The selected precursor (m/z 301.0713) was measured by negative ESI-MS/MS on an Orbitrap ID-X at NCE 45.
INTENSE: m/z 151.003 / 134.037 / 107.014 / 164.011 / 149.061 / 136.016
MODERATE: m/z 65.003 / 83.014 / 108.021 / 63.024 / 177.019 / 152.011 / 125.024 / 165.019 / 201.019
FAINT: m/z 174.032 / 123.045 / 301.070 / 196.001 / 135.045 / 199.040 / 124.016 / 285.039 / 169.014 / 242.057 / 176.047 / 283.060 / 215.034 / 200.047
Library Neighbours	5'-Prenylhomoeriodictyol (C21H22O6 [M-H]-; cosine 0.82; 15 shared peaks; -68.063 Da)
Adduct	[M-H]-
Candidate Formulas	C16H14O6 (-1.5 ppm), C10H23O4PS2 (+3.4 ppm), C9H11FN6O5 (+3.6 ppm); 29 CHNOPSFCl formulas within 5 ppm
Formula	C16H14O6
Precursor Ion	C16H13O6-
Fragments	164.011 C8H4O4-, 151.003 C7H3O4-, 149.061 C9H9O2-, 136.016 C7H4O3-, 134.037 C8H6O2-, 108.021 C6H4O2-, 107.014 C6H3O2-, 63.024 C5H3-
Np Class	Shikimates and Phenylpropanoids > Flavonoids
Smiles	COc1cc(C2CC(=O)c3c(O)cc(O)cc3O2)ccc1O
Name	Homoeriodictyol
